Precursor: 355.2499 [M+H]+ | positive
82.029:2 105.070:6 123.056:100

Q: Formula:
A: C21H30N4O
Q: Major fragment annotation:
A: 123.056 C6H7N2O+, 105.070 C8H9+
Q: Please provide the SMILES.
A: Cc1nn(C)cc1C(=O)NCc1ccccc1CN1CC(C)CC(C)C1
Q: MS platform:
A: Bruker timsTOF Pro 2
Q: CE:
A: 60 eV
Q: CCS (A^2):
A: 189.4
